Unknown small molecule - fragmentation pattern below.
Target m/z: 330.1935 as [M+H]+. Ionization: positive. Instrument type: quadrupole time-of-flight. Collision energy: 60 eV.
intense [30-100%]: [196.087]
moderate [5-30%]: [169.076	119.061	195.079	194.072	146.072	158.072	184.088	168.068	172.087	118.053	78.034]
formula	C17H23N5O2
smiles	C1C(OC)CN(C(=O)CN(C)C)C1c1nc(-c2cccnc2)c[nH]1
name	2-(dimethylamino)-1-[(2S,4R)-4-methoxy-2-[4-(pyridin-3-yl)-1H-imidazol-2-yl]pyrrolidin-1-yl]ethan-1-one
